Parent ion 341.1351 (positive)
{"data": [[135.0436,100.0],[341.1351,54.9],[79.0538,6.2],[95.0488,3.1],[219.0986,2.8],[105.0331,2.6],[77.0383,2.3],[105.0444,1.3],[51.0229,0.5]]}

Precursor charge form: [M+H]+
Best-fit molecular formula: C16H16N6O3
Determine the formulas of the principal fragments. 135.0436 C8H7O2+; 95.0488 C6H7O+; 79.0538 C6H7+
Double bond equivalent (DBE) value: 12
What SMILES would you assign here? OCCNc1nc(NCc2ccc3c(c2)OCO3)nc2nccnc12
Instrument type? Orbitrap ID-X
Which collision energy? NCE 20/30/45/60 merged
